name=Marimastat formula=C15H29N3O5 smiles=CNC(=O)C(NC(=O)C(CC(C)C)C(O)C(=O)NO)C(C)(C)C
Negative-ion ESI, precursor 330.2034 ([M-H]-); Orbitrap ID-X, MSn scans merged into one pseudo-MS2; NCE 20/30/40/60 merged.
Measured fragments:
over 30%: [279.1704 [C15H23N2O3-] 241.1915 [C13H25N2O2-] 88.0036 [C2H2NO3-] 143.1189 [C7H15N2O-] 112.0278 [C4H4N2O2-] 41.9983 [CNO-] 330.2020 [C15H28N3O5-] 169.0981 [C8H13N2O2-]]
